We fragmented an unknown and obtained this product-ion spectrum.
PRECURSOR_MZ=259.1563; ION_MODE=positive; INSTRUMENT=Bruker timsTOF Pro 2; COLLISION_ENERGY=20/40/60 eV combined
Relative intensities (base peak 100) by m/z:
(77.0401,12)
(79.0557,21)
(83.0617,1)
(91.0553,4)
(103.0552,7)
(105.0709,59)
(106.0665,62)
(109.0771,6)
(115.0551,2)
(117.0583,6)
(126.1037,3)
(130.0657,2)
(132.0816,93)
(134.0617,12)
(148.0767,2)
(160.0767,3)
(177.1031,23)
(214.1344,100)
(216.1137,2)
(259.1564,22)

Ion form [M+H]+; neutral M computed as 259.1563 - 1.0073 = 258.1490.
Formula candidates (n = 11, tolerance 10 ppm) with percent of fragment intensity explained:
C11H19FN4O2 -0.7 ppm, 69%
C14H18N4O +3.7 ppm, 100%
C7H15FN10 +9.7 ppm, 73%
Since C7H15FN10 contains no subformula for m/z 214.1344, and C14H18N4O yields C13H16N3+, the latter is preferred.
Taking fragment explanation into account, C14H18N4O ranks highest (+3.7 ppm; RDBE 8).
Product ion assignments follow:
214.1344 C13H16N3+, loss of formamide (or NH3 + CO) (CH3NO)
177.1031 C10H13N2O+, loss of C4H6N2
132.0816 C9H10N+, loss of C5H9N3O
106.0665 C7H8N+, loss of C7H11N3O
105.0709 C8H9+, loss of C6H10N4O
Substructure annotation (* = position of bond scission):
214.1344 *C(NCCn1cc(C)cn1)c1ccccc1
177.1031 *CCNC(C(N)=O)c1ccccc1
132.0816 *CCNC(*)c1ccccc1
106.0665 *NC(*)c1ccccc1
Pretty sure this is Cc1cnn(CCNC(C(N)=O)c2ccccc2)c1 - formula checks out as C14H18N4O.
